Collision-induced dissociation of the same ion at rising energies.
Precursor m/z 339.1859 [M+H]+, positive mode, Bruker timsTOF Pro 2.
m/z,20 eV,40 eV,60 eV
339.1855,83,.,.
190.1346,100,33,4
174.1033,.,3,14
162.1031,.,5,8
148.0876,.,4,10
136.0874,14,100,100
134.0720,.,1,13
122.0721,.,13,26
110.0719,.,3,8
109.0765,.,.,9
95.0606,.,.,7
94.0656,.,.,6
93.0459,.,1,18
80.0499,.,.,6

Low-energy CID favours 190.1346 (C11H16N3+), whereas high-energy CID favours 136.0874 (C7H10N3+).
1. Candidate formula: C16H26N4O2S
2. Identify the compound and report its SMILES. Cc1ccnc(N2CCCC(N(C3CCC3)S(C)(=O)=O)CC2)n1
